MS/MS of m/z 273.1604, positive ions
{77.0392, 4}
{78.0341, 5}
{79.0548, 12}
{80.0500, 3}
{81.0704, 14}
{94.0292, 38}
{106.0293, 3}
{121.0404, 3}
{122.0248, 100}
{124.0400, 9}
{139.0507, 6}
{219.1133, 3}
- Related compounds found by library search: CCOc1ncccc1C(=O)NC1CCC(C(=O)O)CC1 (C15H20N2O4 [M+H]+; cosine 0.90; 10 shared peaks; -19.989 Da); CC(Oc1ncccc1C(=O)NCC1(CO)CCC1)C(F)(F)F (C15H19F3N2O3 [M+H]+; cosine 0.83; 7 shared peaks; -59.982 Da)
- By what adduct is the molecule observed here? [M+H]+
- Formulas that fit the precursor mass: C8H22ClFN6O (+1.3 ppm), C16H20N2O2 (+2.4 ppm), C10H22F2N2O4 (-6.0 ppm); 13 CHNOPSFCl formulas within 10 ppm
- Chemical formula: C16H20N2O2
- What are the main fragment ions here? 124.0400 C6H6NO2+, 122.0248 C6H4NO2+, 94.0292 C5H4NO+, 81.0704 C6H9+, 79.0548 C6H7+
- Give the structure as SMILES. O=C(c1ccc(OCC2CC2)nc1)N1CC2CCC1C2
- Which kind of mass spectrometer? Bruker timsTOF Pro 2
- Which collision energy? 60 eV
- CCS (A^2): 170.5
